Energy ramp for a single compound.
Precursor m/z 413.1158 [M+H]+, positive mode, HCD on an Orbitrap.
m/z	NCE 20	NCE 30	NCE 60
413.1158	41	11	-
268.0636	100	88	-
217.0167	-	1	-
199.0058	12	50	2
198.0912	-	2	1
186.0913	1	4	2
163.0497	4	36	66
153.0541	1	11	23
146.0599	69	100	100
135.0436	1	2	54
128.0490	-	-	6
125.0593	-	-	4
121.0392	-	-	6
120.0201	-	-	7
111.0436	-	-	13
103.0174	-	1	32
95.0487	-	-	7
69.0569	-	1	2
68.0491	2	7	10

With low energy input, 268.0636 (C12H14NO4S+) is the prominent product ion; with high energy input, 146.0599 (C9H8NO+) is.
Formula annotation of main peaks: 268.0636 C12H14NO4S+, 199.0058 C8H7O4S+, 146.0599 C9H8NO+, 135.0436 C8H7O2+, 103.0174 C7H3O+. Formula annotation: C21H20N2O5S. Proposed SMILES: c1cccc2ccc(OC3CCN(S(=O)(=O)c4ccc(C(=O)OC)cc4)C3)nc12.
